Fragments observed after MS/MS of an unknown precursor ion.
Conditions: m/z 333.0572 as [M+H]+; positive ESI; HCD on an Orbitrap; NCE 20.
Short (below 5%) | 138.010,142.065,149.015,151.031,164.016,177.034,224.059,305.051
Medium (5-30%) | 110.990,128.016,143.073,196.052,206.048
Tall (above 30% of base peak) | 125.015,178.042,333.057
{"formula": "C15H13ClN4OS", "smiles": "n1nc(CNC(=O)c2cccs2)cn1Cc1ccccc1Cl"}
